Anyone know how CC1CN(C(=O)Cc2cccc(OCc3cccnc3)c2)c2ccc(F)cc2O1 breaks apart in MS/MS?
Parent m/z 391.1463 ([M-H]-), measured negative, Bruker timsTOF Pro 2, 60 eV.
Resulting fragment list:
Major, 30-100%	104.027, 125.028 [C6H4FNO-], 132.021 [C8H4O2-]
Moderate, 5-30%	126.036 [C6H5FNO-], 166.067 [C12H8N-]
Minor, 0-5%	164.052 [C9H7FNO-], 194.060
CCS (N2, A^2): 201.6
